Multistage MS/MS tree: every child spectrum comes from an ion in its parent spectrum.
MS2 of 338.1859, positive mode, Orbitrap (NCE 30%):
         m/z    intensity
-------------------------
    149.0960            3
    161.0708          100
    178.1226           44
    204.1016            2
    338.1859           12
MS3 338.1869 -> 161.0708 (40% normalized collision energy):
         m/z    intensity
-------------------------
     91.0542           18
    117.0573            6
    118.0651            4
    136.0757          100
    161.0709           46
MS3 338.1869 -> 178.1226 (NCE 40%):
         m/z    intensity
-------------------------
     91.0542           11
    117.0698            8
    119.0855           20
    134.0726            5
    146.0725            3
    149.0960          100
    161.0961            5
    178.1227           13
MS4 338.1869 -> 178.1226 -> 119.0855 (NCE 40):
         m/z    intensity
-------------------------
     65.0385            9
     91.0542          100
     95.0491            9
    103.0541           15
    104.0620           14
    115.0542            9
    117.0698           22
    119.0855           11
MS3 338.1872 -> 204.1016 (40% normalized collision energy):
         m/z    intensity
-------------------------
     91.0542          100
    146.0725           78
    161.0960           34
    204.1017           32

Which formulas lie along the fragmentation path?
C20H24N3O2+ -(C11H15NO)-> C9H9N2O+
C20H24N3O2+ -(C9H8N2O)-> C11H16NO+ -(C2H5NO)-> C9H11+
C20H24N3O2+ -(C8H10N2)-> C12H14NO2+
Which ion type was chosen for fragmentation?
[M+H]+
Composition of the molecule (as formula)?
C20H23N3O2
Which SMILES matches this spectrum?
COc1ccc2c(c1)CCN(C(=O)Nc1ccc3c(n1)CCC3)CC2
